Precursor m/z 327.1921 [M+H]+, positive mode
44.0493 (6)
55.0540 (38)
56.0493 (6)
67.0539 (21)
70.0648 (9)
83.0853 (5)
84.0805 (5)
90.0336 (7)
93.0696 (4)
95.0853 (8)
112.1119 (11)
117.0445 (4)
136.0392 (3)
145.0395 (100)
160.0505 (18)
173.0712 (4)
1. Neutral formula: C17H22N6O
2. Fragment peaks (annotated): 145.0395 C8H5N2O+; 112.1119 C7H14N+; 70.0648 C4H8N+; 67.0539 C5H7+; 55.0540 C4H7+
3. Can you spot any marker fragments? 70.0648 = pyrrolinium (proline/pyrrolidine immonium)
4. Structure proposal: C1(C2CC2)CCN(C(=O)Nc2cccc(-c3nnnn3CC)c2)C1
5. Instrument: Orbitrap ID-X
6. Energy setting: NCE 60
